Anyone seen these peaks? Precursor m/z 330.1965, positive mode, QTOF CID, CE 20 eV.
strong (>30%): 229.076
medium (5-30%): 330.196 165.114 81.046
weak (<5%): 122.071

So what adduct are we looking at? [M+H]+. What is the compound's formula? C14H27N5O2S. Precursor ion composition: C14H28N5O2S+. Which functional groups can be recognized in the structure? tertiary amine, sulfonamide, piperazine, pyrazole. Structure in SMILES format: CCCN(CCC)S(=O)(=O)N1CCN(Cc2ccn[nH]2)CC1.
